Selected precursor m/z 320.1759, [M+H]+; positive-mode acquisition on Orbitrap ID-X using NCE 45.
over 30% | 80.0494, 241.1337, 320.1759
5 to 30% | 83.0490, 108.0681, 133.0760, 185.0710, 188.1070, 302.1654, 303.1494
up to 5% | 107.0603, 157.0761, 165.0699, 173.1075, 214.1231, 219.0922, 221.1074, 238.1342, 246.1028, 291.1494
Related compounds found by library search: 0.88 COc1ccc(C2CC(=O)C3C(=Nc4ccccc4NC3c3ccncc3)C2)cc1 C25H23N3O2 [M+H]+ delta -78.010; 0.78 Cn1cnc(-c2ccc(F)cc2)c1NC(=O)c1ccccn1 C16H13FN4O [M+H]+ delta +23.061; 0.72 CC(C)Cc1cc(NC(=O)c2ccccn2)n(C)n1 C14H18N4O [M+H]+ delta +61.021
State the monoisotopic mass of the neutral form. 319.1685
Formulas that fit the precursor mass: C20H21N3O (+0.5 ppm), C12H25N5O3S (+2.5 ppm), C9H24ClF2N7O (-4.0 ppm); 11 CHNOPSFCl formulas within 5 ppm
What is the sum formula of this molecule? C20H21N3O
Inferred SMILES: CC1(C)CC(=O)C2=C(C1)Nc1ccccc1NC2c1ccccn1
